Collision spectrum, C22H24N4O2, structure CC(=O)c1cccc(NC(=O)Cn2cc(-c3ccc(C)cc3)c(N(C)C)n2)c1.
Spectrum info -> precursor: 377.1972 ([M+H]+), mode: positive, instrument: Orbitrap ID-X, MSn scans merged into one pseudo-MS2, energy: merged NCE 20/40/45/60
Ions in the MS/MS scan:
115.0541 = 9
144.0806 = 7
198.1024 = 29
199.1102 = 6
200.1180 = 8
201.1258 = 6
214.1338 = 100
377.1964 = 81
